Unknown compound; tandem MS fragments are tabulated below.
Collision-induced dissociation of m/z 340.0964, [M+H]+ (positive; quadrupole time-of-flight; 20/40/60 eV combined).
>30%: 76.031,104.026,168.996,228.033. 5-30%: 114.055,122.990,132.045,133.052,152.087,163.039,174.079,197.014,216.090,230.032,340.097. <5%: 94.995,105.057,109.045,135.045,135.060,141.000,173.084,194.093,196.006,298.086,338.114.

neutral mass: 339.0889
precursor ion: C14H18N3O5S+
fragments: 174.079 C10H10N2O+, 168.996 C7H5O3S+, 122.990 C6H3OS+, 76.031 C6H4+
formula: C14H17N3O5S
rdbe: 8
groups: amide; sulfonamide; benzene ring
smiles: CON(C)S(=O)(=O)c1cccc(C(=O)Nc2c(C)noc2C)c1
name: N-(3,5-dimethyl-1,2-oxazol-4-yl)-3-[methoxy(methyl)sulfamoyl]benzamide
